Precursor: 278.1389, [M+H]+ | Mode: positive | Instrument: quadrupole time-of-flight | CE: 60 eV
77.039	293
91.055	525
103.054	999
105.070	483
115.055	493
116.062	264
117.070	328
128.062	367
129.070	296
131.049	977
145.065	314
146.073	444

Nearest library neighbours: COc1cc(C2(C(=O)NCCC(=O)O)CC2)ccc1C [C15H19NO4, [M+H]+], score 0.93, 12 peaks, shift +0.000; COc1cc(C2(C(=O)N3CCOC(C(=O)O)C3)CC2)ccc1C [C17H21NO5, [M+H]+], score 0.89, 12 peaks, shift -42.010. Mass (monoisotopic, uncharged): 277.1314. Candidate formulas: C15H19NO4 (+0.8 ppm), C10H19F4NO3 (+5.5 ppm), C8H16FN7O3 (+6.3 ppm), C13H24FNS2 (-6.5 ppm); 15 CHNOPSFCl formulas within 10 ppm. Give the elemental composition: C15H19NO4. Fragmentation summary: 131.049 C9H7O+, 115.055 C9H7+, 105.070 C8H9+, 103.054 C8H7+, 91.055 C7H7+. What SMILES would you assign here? COC(=O)CNC(=O)C1(c2ccc(C)c(OC)c2)CC1.
